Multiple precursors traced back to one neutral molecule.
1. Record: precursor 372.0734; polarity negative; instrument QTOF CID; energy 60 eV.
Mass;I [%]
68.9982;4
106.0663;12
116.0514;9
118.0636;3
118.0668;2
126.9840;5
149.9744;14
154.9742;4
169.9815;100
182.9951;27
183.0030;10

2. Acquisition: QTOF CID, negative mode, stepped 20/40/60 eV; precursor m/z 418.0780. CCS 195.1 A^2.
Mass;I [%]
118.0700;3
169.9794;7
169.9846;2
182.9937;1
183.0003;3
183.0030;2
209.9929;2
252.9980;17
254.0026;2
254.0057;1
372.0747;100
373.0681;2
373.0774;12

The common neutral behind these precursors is 373.0807 from 372.0734 as [M-H]-, 373.0798 from 418.0780 as [M+HCOO]-.
Formula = C16H15ClF3N3O2
Fragments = from the [M-H]- precursor, 169.9815 C7H2ClFNO-, 149.9744 C7HClNO-, 106.0663 C7H8N-
Smiles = O=C(c1cnc(OCC(F)(F)F)c(Cl)c1)N1CCCC1c1ccc[nH]1
